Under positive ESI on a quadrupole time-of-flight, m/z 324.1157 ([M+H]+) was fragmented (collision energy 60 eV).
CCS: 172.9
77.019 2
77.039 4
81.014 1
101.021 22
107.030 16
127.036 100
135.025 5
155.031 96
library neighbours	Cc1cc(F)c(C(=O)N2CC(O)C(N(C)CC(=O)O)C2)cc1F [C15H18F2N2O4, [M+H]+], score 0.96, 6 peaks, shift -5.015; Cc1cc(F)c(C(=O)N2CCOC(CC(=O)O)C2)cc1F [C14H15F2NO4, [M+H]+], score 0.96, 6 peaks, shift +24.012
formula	C15H15F2N3O3
fragments	155.031 C8H5F2O+; 127.036 C7H5F2+; 107.030 C7H4F+
diagnostic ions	77.039 = phenyl
groups	amide; benzene ring; piperidine; aryl fluoride
smiles	c1cc(C)c(F)c(C(=O)N2CCC(c3n[nH]c(=O)o3)CC2)c1F
